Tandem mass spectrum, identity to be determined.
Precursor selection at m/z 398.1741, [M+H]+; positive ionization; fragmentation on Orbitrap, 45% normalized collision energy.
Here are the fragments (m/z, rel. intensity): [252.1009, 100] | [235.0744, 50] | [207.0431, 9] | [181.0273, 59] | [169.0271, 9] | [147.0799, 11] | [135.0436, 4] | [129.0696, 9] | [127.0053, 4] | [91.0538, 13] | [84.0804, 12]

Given [M+H]+, one obtains M = 398.1741 - 1.0073 = 397.1668 Da.
53 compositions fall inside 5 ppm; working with C21H24ClN5O (-0.3 ppm; RDBE 12).
MS2 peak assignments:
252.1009 C11H15ClN5+, loss of C10H10O
235.0744 C11H12ClN4+, loss of C10H13NO
181.0273 C7H6ClN4+, loss of C14H19NO
169.0271 C6H6ClN4+, loss of C15H19NO
147.0799 C10H11O+, loss of C11H14ClN5
91.0538 C7H7+, loss of C14H18ClN5O; benzyl/tropylium
84.0804 C5H10N+, loss of C16H15ClN4O; tetrahydropyridinium (piperidine type)
Substructure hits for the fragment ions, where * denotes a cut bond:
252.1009 *NC1CCN(c2nnc3ccc(Cl)cn23)CC1
235.0744 *C1CCN(c2nnc3ccc(Cl)cn23)CC1
169.0271 *N(*)c1nnc2ccc(Cl)cn12
147.0799 *C(=O)CCCc1ccccc1
Identified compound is N-(1-{6-CHLORO-[1,2,4]TRIAZOLO[4,3-A]PYRIDIN-3-YL}PIPERIDIN-4-YL)-4-PHENYLBUTANAMIDE; C21H24ClN5O; O=C(CCCc1ccccc1)NC1CCN(c2nnc3ccc(Cl)cn23)CC1
